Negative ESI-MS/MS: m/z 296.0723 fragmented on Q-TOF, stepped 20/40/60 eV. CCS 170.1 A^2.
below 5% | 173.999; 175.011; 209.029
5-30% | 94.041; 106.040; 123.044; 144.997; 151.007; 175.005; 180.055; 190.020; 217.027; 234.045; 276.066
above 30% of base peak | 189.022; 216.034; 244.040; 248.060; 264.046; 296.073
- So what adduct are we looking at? [M-H]-
- Elemental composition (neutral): C12H13ClFN5O
- Candidate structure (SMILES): COC1CN(c2ncc(Cl)cc2F)CC1c1c[nH]nn1
